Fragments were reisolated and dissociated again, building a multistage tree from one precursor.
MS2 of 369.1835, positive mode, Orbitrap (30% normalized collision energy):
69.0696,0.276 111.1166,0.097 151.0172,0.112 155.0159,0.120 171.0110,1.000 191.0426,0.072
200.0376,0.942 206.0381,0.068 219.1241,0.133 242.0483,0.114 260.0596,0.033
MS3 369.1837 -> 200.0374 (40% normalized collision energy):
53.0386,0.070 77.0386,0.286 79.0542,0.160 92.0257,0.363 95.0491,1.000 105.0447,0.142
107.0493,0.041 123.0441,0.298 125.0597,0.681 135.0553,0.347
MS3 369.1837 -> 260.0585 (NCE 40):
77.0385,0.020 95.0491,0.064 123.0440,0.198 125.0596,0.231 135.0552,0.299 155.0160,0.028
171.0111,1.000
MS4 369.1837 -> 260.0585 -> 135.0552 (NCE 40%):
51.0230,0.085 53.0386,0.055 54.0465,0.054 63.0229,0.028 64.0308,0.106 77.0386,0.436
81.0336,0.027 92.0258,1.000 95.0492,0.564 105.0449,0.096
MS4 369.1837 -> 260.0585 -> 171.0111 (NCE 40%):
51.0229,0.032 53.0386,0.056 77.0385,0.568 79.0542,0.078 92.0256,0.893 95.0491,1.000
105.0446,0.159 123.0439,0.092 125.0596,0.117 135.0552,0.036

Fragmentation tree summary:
C18H29N2O4S+ -(C10H19NO)-> C8H10NO3S+
Which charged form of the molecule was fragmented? [M+H]+. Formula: C18H28N2O4S. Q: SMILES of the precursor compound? COc1ccc(S(=O)(=O)NCCC(=O)NC2CCCCCCC2)cc1.
